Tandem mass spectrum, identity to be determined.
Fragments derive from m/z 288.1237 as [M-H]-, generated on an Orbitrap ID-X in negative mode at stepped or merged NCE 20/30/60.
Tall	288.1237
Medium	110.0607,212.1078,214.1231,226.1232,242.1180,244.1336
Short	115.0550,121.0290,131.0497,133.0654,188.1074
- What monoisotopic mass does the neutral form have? 289.1314
- Best-fit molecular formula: C16H19NO4
- Can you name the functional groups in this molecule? carboxylic acid; amide; benzene ring; piperidine
- Annotation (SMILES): O1CCc2cccc(C(=O)N3CCCCC3C(=O)O)c2C1
